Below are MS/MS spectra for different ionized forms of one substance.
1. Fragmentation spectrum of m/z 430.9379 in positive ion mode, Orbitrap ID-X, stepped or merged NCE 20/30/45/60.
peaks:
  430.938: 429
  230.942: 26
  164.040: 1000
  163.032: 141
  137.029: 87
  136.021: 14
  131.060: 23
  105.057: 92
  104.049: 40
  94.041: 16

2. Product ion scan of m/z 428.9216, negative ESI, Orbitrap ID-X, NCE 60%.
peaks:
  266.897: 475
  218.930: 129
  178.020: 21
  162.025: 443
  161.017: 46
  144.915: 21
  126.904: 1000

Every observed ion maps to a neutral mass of 429.9306 from 430.9379 as [M+H]+, 429.9289 from 428.9216 as [M-H]-.
{"formula": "C14H11IN2O2S2", "fragments": "from the [M+H]+ precursor, 164.040 C8H8N2S+, 163.032 C8H7N2S+", "smiles": "c1cc(S(=O)(=O)Nc2nc3c(C)cccc3s2)ccc1I"}
